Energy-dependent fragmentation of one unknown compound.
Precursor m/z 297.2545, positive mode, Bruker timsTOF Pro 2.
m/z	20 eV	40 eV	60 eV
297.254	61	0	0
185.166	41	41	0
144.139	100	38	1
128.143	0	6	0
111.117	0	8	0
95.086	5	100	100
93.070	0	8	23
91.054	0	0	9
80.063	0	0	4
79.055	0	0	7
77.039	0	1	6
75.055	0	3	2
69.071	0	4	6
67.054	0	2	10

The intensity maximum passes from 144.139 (C8H18NO+) at low energy to 95.086 (C7H11+) at high energy.
{"adduct": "[M+H]+", "fragments": "185.166 C10H21N2O+; 144.139 C8H18NO+; 95.086 C7H11+; 93.070 C7H9+", "formula": "C17H32N2O2", "smiles": "CN(C(=O)NCC1CCCCCC1)C1CCC(CO)CC1", "name": "1-(cycloheptylmethyl)-3-[4-(hydroxymethyl)cyclohexyl]-3-methylurea"}
